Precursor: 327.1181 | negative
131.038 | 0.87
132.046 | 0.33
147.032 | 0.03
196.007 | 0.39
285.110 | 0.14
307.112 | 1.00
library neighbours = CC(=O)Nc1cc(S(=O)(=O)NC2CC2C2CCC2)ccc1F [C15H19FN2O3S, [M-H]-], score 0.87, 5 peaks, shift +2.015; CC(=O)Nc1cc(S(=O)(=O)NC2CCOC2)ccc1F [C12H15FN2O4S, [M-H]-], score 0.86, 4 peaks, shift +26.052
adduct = [M-H]-
formula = C15H21FN2O3S
fragments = 307.112 C15H19N2O3S-, 285.110 C13H18FN2O2S-, 196.007 C8H6NO3S-, 132.046 C8H6NO-, 131.038 C8H5NO-
rdbe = 6
groups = amide, sulfonamide, benzene ring, aryl fluoride
name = N-(2-fluoro-5-{[(1-methylcyclopentyl)methyl]sulfamoyl}phenyl)acetamide
smiles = C1CCC(C)(CNS(=O)(=O)c2ccc(F)c(NC(C)=O)c2)C1
instrument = Bruker timsTOF Pro 2
collision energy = 40 eV
ccs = 185.2
